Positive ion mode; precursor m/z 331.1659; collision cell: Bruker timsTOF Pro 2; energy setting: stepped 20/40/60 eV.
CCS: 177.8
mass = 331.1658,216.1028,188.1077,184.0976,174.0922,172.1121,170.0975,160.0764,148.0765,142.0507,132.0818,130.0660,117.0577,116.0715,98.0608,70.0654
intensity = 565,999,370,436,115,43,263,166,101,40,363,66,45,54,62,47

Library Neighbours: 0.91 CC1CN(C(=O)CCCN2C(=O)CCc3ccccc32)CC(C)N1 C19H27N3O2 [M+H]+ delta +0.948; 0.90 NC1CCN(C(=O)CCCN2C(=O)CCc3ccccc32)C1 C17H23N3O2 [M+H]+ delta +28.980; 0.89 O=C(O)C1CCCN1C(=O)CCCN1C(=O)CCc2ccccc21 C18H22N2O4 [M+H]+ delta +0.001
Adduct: [M+H]+
Formula: C18H22N2O4
Rdbe: 9
Smiles: O=C(O)C1CCN(C(=O)CCCN2C(=O)CCc3ccccc32)C1
